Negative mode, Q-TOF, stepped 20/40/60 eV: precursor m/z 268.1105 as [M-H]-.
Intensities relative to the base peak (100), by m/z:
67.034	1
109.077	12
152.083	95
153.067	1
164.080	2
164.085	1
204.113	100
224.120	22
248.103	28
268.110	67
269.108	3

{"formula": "C12H16FN3O3", "smiles": "CCCn1cc(C(=O)N2CCC(F)(C(=O)O)C2)cn1"}
